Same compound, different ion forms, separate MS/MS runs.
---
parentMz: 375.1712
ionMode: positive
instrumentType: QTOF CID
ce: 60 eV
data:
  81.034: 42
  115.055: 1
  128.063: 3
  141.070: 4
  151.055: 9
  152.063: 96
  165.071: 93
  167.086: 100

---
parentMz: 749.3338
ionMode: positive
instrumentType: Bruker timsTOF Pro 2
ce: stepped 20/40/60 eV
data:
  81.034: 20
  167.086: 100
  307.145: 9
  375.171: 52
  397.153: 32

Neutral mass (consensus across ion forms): 374.1639 from 375.1712 as [M+H]+; 374.1633 from 749.3338 as [2M+H]+
FORMULA: C23H22N2O3
FRAGMENTS: from the [M+H]+ precursor, 167.086 C13H11+, 165.071 C13H9+, 81.034 C5H5O+
SMILES: c1ccccc1C(NC(=O)C1CC(=O)N(Cc2ccco2)C1)c1ccccc1
